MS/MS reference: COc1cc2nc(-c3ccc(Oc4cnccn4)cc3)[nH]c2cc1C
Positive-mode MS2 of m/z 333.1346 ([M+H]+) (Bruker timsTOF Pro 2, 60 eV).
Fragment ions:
92.0497 102
93.0574 126
170.0713 133
222.0790 78 C14H10N2O+
223.0865 124 C14H11N2O+
234.1028 163
261.1139 999 C16H13N4+
289.1088 288 C17H13N4O+
CCS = 186.7
